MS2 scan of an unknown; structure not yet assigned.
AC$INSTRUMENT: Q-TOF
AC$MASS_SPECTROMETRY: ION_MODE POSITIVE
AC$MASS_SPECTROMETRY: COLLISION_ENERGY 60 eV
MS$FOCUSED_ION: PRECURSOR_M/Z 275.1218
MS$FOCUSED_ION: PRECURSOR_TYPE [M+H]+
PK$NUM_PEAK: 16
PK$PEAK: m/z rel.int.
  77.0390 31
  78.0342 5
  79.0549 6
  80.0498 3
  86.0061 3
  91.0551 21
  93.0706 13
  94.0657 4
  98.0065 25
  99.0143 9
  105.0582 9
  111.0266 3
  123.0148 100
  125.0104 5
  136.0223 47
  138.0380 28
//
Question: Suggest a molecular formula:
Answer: C15H18N2OS
Question: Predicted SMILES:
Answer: O=C(NC(c1nccs1)C1CC1)C1CC2C=CC1C2
